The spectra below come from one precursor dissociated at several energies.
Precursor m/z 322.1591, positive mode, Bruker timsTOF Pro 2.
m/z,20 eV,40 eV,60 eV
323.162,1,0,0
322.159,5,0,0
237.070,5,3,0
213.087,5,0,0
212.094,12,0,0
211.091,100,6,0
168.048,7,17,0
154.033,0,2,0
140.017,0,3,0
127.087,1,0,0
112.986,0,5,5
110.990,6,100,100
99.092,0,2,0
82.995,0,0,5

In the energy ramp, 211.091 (C10H15N2OS+) starts as the base peak and 110.990 (C5H3OS+) ends as it.
ADDUCT: [M+H]+
FORMULA: C16H23N3O2S
SMILES: O=C(NCC1CCC1)N1CCCN(C(=O)c2cccs2)CC1
